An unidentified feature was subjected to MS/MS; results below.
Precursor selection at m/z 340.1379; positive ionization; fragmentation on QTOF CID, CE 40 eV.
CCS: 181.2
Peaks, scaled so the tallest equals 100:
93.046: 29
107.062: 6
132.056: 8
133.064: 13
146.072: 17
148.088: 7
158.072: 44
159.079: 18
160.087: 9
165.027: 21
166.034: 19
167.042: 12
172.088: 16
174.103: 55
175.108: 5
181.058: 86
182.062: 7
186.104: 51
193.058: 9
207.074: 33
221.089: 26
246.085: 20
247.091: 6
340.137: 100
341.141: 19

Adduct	[M+H]+
Formula	C18H15F2N5
Smiles	N#Cc1cc(F)c(N2CCCC(c3nnc4ccccn34)C2)c(F)c1
